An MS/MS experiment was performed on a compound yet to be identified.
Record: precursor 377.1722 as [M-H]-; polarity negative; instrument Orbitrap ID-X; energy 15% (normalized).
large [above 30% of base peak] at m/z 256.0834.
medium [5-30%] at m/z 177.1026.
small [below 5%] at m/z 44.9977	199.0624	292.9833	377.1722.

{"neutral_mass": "378.1804", "precursor_ion": "C20H21N6O2-", "fragments": "256.0834 C12H10N5O2-; 177.1026 C10H13N2O-", "formula": "C20H22N6O2", "rdbe": "13", "groups": "amide, urea, benzene ring, pyridine, imidazole", "smiles": "n1ccc(CNC(=O)NCC(=O)Nc2c(C)cccc2C)cc1-n1ccnc1"}
